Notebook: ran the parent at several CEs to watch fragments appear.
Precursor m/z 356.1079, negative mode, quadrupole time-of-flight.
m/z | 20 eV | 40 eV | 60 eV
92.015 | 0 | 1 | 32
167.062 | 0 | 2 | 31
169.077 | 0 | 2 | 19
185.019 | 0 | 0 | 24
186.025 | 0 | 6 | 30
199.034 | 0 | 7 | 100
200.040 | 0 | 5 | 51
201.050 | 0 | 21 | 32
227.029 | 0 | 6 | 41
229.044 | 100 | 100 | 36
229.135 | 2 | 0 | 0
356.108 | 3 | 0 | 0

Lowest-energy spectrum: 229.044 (C12H9N2OS-) on top. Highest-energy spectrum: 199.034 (C11H7N2S-) on top.
Selected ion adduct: [M-H]-
Give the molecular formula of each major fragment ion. 229.044 C12H9N2OS-, 227.029 C12H7N2OS-, 201.050 C11H9N2S-, 199.034 C11H7N2S-, 185.019 C10H5N2S-
Which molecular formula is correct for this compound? C18H19N3O3S
Elucidated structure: Cc1nc(-c2ccco2)nc2sc(C(=O)NCC3CCOC3)c(C)c12
Compound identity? 2-(furan-2-yl)-4,5-dimethyl-N-[(oxolan-3-yl)methyl]thieno[2,3-d]pyrimidine-6-carboxamide
